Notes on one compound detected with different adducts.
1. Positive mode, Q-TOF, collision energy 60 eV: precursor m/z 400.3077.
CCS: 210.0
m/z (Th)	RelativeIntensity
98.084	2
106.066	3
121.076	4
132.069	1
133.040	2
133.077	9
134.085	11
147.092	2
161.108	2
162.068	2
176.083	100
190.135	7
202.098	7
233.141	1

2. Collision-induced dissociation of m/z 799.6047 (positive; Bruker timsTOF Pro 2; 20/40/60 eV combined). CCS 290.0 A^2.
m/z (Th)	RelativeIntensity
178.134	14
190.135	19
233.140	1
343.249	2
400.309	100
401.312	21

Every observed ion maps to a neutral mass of 399.3004 from 400.3077 as [M+H]+, 399.2987 from 799.6047 as [2M+H]+.
{"formula": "C23H37N5O", "fragments": "from the [M+H]+ precursor, 202.098 C11H12N3O+, 190.135 C11H16N3+, 176.083 C9H10N3O+, 134.085 C8H10N2+, 133.077 C8H9N2+", "smiles": "CN1CCN(c2ccc(CNC(=O)N3CCCC4(CCCCC4)CC3)cn2)CC1", "name": "N-{[6-(4-methylpiperazin-1-yl)pyridin-3-yl]methyl}-9-azaspiro[5.6]dodecane-9-carboxamide"}
